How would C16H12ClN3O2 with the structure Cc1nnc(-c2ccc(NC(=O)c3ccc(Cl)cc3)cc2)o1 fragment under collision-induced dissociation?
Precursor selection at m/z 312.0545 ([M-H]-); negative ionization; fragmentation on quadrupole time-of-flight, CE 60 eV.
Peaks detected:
143.0257 100 C8H3N2O-
111.0012 29 C6H4Cl-
158.0363 29 C8H4N3O-
115.0308 14 C7H3N2-
118.0300 13 C7H4NO-
255.0349 10
130.0400 6 C7H4N3-
